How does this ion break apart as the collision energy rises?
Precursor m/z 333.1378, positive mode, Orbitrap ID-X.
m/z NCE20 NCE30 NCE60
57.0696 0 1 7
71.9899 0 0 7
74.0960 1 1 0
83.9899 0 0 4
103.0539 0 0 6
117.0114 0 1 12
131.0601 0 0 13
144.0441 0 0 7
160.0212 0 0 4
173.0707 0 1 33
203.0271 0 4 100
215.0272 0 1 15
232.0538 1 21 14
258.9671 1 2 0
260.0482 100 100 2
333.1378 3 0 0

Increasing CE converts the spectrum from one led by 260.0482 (C12H10N3O2S+) to one led by 203.0271 (C10H7N2OS+).
{"adduct": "[M+H]+", "formula": "C16H20N4O2S", "smiles": "CC(C)(C)NC(=O)CSc1nc(=O)c(-c2ccccc2)c(N)[nH]1"}
